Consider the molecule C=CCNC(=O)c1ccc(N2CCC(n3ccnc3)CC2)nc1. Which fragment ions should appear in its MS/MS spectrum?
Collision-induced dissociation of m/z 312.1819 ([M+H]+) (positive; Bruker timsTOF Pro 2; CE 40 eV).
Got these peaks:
133.040,10.1 C7H5N2O+ / 135.056,8.8 C7H7N2O+ / 161.059,3.8 C8H7N3O+ / 161.072,6.6 C9H9N2O+ / 190.098,100.0 C10H12N3O+ / 216.113,16.2 C12H14N3O+ / 244.144,16.0 C14H18N3O+ / 255.124,10.8 C14H15N4O+
